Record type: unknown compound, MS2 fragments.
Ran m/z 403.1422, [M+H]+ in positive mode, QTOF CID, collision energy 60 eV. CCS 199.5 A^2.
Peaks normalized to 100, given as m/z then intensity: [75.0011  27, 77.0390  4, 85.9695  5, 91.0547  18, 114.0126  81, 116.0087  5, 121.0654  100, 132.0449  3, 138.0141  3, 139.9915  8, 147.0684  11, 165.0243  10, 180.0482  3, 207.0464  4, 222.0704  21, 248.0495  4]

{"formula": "C17H21F3N4O2S", "smiles": "COc1cccc(Cc2nnc(NC(=O)NC(C(C)(C)C)C(F)(F)F)s2)c1"}
